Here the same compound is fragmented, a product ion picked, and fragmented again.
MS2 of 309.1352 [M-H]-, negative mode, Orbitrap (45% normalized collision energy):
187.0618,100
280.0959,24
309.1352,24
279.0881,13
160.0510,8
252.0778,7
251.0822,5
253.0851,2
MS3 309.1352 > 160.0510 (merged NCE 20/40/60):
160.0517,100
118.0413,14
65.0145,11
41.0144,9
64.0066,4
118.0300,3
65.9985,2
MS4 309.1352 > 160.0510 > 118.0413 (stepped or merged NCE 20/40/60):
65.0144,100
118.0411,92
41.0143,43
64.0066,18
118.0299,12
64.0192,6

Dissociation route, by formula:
C17H17N4O2- -(C9H11NO)-> C8H6N3O- -(C2H2O)-> C6H4N3-
What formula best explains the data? C17H18N4O2. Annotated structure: CCOc1ccc(C2C3=C(CCCC3=O)Nc3ncnn32)cc1.
